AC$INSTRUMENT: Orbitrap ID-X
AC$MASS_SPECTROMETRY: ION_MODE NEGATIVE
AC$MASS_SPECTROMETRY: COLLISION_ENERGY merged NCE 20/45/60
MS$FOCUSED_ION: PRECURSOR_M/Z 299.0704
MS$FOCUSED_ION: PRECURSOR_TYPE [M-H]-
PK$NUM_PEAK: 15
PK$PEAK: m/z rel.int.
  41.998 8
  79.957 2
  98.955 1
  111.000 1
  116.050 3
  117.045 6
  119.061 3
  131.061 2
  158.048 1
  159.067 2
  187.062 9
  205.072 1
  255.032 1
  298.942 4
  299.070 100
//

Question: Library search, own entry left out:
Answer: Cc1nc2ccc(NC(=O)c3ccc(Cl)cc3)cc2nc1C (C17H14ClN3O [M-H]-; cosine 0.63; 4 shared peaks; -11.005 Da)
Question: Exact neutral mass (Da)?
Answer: 300.0778
Question: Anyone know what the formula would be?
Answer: C15H13ClN4O
Question: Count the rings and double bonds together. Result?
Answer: 11
Question: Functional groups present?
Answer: amide, benzene ring, aryl chloride
Question: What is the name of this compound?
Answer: 3-CHLORO-N-[(1-METHYL-1H-1,2,3-BENZOTRIAZOL-5-YL)METHYL]BENZAMIDE
Question: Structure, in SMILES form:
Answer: Cn1nnc2cc(CNC(=O)c3cccc(Cl)c3)ccc21
